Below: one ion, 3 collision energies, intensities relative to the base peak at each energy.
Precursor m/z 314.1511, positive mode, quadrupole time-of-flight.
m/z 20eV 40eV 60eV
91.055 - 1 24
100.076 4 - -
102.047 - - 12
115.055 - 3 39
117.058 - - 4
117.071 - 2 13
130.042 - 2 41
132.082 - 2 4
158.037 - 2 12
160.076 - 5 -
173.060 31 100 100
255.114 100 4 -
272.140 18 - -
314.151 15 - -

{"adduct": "[M+H]+", "fragments": "272.140 C15H18N3O2+, 255.114 C15H15N2O2+, 130.042 C7H4N3+, 117.071 C9H9+, 115.055 C9H7+, 102.047 C8H6+, 91.055 C7H7+", "formula": "C17H19N3O3", "smiles": "CCc1ccc2occ(-c3nc(C(C)(C)NC(C)=O)no3)c2c1", "name": "N-{2-[5-(5-ethyl-1-benzofuran-3-yl)-1,2,4-oxadiazol-3-yl]propan-2-yl}acetamide"}
